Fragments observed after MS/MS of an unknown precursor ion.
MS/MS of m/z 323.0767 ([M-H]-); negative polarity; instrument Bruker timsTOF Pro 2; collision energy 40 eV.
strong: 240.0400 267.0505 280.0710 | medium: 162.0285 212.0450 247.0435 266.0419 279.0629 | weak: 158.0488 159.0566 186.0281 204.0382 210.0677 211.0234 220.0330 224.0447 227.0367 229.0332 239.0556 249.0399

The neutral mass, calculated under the [M-H]- assumption, is 323.0767 + 1.0073 = 324.0840 Da.
Mass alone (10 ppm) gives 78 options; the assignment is C14H11F3N4O2, error +1.7 ppm, RDBE 10.
Main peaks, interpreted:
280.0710 C13H9F3N3O-, loss of isocyanic acid (CHNO)
279.0629 C13H8F3N3O-, loss of CH2NO
267.0505 C11H6F3N4O-, loss of C3H4O
247.0435 C11H5F2N4O-, loss of C3H5FO
239.0556 C10H6F3N4-, loss of C4H4O2
224.0447 C10H5F3N3-, loss of C4H5NO2
162.0285 C5H3F3N3-, loss of C9H7NO2
159.0566 C9H7N2O-, loss of C5H3F3N2O
Fragment-to-structure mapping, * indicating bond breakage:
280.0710 *c1cc(Nc2nccc(C(F)(F)F)n2)ccc1OC(*)C
279.0629 *c1cc(Nc2nccc(C(F)(F)F)n2)ccc1OC(*)C
267.0505 *Nc1cc(Nc2nccc(C(F)(F)F)n2)ccc1O*
162.0285 *Nc1nccc(C(F)(F)F)n1
Structure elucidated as CC1Oc2ccc(Nc3nccc(C(F)(F)F)n3)cc2NC1=O; its formula is C14H11F3N4O2.
